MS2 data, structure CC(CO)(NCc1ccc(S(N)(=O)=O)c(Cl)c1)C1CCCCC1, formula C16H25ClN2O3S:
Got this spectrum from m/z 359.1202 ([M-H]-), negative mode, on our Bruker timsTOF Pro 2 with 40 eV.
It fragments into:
                m/z  relative abundance                 Ion
             77.966                  16               NO2S-
            118.053                  31
            134.048                  28
            138.010                  17            C7H5ClN-
            146.084                  26
            169.020                  53
            181.007                  23          C7H5N2O2S-
            201.973                 100         C7H5ClNO2S-
            202.981                  43
            223.054                  19        C10H11N2O2S-
            293.133                  71        C15H21N2O2S-
            323.144                  35        C16H23N2O3S-
Collision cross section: 190.0
